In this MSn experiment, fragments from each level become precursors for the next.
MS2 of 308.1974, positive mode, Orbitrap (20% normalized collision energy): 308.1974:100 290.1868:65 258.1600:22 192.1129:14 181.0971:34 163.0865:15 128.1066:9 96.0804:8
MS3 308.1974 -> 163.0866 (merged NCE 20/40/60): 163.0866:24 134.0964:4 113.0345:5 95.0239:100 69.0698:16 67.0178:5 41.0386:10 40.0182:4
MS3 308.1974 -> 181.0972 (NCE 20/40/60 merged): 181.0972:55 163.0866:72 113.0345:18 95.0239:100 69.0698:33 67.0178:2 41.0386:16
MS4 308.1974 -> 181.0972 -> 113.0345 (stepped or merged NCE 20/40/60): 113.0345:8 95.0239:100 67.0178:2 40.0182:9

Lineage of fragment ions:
C16H26N3O3+ -(C7H15NO2)-> C9H11N2O+
Precursor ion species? [M+H]+. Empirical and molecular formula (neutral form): C16H25N3O3. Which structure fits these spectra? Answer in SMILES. COCC1(O)CCN(C(=O)c2ccn(C3CCCC3)n2)CC1.
